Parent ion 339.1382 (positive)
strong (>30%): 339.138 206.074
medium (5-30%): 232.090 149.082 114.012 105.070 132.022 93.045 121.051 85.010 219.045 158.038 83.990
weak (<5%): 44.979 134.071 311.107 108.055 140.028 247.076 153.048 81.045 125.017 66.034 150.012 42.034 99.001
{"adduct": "[M+H]+", "formula": "C17H18N6S", "smiles": "CCn1nc(C)cc1-c1nn2c(Cc3ccccc3C)nnc2s1", "instrument": "Orbitrap ID-X", "collision_energy": "NCE 20/45/60 merged"}
